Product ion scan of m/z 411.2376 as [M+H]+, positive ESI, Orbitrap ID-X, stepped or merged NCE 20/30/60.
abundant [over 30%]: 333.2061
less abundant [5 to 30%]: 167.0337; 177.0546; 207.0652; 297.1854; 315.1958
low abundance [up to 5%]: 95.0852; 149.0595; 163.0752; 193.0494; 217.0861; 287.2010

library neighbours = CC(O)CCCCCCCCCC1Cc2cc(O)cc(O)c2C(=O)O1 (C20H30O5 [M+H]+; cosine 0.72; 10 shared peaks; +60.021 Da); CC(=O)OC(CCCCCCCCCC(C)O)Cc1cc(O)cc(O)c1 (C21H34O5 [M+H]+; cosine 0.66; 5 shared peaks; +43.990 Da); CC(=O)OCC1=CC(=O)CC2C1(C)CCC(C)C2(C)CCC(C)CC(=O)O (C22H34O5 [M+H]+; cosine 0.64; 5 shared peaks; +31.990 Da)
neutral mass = 410.2305
formula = C22H34O7
fragments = 333.2061 C20H29O4+; 315.1958 C20H27O3+; 297.1854 C20H25O2+; 217.0861 C13H13O3+; 207.0652 C11H11O4+; 177.0546 C10H9O3+; 167.0337 C8H7O4+; 149.0595 C9H9O2+
class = Lipids and lipid-like molecules > Fatty Acyls > Fatty alcohols
np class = Shikimates and Phenylpropanoids > Phenolic acids (C6-C1) > Simple phenolic acids
name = 2-[(2R,12S)-2-acetyloxy-12-hydroxytridecyl]-4,6-dihydroxybenzoic acid
smiles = C(c1cc(O)cc(O)c1C(=O)O)C(CCCCCCCCCC(C)O)OC(C)=O
reported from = Ononis viscosa
